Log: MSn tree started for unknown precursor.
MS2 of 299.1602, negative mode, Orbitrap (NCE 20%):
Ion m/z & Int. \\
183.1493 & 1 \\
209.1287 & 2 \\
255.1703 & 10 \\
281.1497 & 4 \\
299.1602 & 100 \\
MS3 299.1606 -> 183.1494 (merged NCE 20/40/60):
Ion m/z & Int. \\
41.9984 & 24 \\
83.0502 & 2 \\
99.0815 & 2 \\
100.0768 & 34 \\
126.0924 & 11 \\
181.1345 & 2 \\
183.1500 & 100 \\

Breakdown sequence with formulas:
C14H23N2O5- -(C4H4O4)-> C10H19N2O-
Question: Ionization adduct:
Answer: [M-H]-
Question: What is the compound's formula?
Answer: C14H24N2O5
Question: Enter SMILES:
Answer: CCOC(=O)N1CCC(NC(=O)CC(C)CC(=O)O)CC1
